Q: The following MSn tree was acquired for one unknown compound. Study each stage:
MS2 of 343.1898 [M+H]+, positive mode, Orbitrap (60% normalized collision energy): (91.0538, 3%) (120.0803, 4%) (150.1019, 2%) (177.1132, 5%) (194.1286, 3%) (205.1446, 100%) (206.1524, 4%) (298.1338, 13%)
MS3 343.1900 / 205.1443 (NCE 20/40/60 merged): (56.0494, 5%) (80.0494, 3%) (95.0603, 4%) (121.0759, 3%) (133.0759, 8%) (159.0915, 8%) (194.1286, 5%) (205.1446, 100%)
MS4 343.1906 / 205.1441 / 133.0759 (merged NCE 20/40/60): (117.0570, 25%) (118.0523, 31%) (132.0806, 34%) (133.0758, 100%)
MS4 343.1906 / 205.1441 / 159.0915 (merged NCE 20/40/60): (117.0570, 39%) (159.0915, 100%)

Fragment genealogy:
C14H27N6O2S+, minus C3H10N2O2S gives C11H17N4+, minus C3H8N2 gives C8H9N2+
C14H27N6O2S+, minus C3H10N2O2S gives C11H17N4+, minus CH6N2 gives C10H11N2+
- Deduce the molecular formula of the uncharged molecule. C14H26N6O2S
- Class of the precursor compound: Organic nitrogen compounds > Organonitrogen compounds > Amines
- Tentative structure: CN(C)S(=O)(=O)NCCNc1nc(C)cc(N2CCCCC2)n1
